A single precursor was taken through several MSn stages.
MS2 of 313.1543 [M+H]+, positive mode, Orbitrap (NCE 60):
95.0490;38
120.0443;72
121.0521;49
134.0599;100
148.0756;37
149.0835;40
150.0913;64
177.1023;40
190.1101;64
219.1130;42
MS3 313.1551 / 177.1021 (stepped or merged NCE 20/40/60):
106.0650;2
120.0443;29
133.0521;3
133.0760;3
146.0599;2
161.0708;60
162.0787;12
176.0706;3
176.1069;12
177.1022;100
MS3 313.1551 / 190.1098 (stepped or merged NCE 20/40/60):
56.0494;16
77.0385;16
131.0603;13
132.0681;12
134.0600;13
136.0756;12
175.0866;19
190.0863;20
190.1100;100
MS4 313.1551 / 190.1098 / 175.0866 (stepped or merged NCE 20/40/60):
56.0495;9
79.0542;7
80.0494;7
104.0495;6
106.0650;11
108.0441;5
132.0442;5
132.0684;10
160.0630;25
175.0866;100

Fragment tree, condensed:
C18H21N2O3+, minus C8H8O2 gives C10H13N2O+
C18H21N2O3+, minus C7H7O2 gives C11H14N2O+, minus CH3 gives C10H11N2O+
Question: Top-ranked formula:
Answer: C18H20N2O3
Question: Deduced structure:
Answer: COc1ccccc1N1CCN(C(=O)Oc2ccccc2)CC1
